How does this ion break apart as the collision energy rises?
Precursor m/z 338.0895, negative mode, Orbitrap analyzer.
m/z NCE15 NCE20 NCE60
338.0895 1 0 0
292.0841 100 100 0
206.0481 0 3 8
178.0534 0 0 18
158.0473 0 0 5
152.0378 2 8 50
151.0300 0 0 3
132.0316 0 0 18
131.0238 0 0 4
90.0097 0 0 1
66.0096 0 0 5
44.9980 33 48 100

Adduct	[M+HCOO]-
Formula	C12H12FN5O3
Smiles	C#CC1(CO)OC(n2cnc3c(N)nc(F)nc32)CC1O
Name	Islatravir
